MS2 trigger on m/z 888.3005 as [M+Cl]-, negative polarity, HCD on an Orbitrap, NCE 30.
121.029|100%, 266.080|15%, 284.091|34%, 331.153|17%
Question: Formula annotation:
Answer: C47H51NO14
Question: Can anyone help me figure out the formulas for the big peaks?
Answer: 121.029 C7H5O2-
Question: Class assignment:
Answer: Diterpenoids
Question: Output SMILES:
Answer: CC(=O)OC1C(=O)C2(C)C(O)CC3OCC3(OC(C)=O)C2C(OC(=O)c2ccccc2)C2(O)CC(OC(=O)C(O)C(NC(=O)c3ccccc3)c3ccccc3)C(C)=C1C2(C)C
Question: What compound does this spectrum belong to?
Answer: 7-Epitaxol
Question: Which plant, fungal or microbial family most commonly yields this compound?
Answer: Taxaceae
